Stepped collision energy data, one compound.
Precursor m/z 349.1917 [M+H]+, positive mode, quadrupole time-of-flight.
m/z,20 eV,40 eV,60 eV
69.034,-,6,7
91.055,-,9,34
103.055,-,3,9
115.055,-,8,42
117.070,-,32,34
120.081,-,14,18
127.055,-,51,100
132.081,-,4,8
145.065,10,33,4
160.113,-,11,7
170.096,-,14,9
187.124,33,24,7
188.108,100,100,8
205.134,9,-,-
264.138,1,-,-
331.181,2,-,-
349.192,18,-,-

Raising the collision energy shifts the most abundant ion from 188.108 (C12H14NO+) to 127.055 (C10H7+).
Q: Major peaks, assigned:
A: 188.108 C12H14NO+; 187.124 C12H15N2+; 170.096 C12H12N+; 160.113 C11H14N+; 145.065 C10H9O+; 127.055 C10H7+; 120.081 C8H10N+; 117.070 C9H9+
Q: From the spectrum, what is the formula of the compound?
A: C22H24N2O2
Q: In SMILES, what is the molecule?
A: O=C(NC(CN1CCCC1=O)c1ccccc1)C1CC1c1ccccc1
